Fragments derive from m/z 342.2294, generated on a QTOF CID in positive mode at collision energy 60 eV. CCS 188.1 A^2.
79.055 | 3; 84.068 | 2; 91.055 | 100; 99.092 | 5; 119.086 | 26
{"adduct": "[M+H]+", "neutral_mass": "341.2216", "formula": "C19H27N5O", "fragments": "119.086 C9H11+, 99.092 C5H11N2+, 79.055 C6H7+", "smiles": "CCc1nc(CN2CCN(C(=O)C(C)(C)c3ccccc3)CC2)n[nH]1"}
